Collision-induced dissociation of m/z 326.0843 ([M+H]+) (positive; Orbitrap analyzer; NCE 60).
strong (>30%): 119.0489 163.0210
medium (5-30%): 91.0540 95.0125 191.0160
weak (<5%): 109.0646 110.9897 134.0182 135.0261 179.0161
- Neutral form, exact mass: 325.0773
- PRECURSOR_FORMULA: C18H16NO3S+
- Which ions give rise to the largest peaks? 163.0210 C9H7OS+; 119.0489 C8H7O+; 95.0125 C5H3O2+
- Any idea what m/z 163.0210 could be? C9H7OS+
- Name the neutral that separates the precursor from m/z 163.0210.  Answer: C9H9NO2
- Molecular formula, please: C18H15NO3S
- IHD? 12
- What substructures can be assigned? amide; ketone; benzene ring; furan; thiophene
- Which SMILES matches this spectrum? Cc1ccccc1C(=O)NCc1ccc(C(=O)c2ccco2)s1
